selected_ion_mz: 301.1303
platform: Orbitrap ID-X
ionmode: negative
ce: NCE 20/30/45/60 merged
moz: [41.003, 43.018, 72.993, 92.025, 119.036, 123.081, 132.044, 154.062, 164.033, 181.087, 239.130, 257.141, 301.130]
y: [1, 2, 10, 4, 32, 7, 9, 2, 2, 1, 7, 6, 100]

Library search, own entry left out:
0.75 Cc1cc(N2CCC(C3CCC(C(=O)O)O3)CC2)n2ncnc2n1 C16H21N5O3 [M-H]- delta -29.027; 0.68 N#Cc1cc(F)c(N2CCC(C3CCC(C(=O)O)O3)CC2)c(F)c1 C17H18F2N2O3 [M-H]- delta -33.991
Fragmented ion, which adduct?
[M-H]-
Possible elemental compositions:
C13H20F2N4S (-0.3 ppm), C15H26O2S2 (+0.5 ppm), C15H18N4O3 (-1.0 ppm), C10H18F4N4O2 (+3.3 ppm), C9H24Cl2N6O (-4.3 ppm); 18 CHNOPSFCl formulas within 5 ppm
Identify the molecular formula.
C15H18N4O3
Give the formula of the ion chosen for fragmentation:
C15H17N4O3-
Major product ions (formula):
239.130 C14H15N4-, 132.044 C6H4N4-, 123.081 C8H11O-, 119.036 C5H3N4-, 72.993 C2HO3-
Double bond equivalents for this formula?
9
Proposed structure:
N#Cc1cncnc1N1CCC(C2CCC(C(=O)O)O2)CC1
Substance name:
(2R,5S)-5-[1-(5-cyanopyrimidin-4-yl)piperidin-4-yl]oxolane-2-carboxylic acid
